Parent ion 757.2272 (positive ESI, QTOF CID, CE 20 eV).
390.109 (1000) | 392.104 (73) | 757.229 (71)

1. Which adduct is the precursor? [2M+Na]+
2. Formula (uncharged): C18H22ClNO5
